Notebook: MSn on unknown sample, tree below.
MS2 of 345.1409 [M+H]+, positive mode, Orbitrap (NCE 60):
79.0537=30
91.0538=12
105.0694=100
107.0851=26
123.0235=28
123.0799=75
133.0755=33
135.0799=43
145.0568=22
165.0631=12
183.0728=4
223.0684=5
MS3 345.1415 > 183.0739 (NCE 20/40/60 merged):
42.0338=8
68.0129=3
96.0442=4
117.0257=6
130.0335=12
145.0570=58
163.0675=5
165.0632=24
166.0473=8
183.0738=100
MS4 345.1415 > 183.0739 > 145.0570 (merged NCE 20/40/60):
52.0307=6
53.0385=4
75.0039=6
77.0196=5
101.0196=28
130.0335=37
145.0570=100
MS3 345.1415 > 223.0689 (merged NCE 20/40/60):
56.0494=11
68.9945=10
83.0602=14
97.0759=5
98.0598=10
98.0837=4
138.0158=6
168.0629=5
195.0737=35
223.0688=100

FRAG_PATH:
C16H20F3N2O3+ -(C10H10O2)-> C6H10F3N2O+ -(FH3O)-> C6H7F2N2+
C16H20F3N2O3+ -(C8H10O)-> C8H10F3N2O2+
Q: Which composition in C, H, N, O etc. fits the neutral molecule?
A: C16H19F3N2O3
Q: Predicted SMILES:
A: CCC1=NN(C(=O)COc2cc(C)cc(C)c2)C(O)(C(F)(F)F)C1
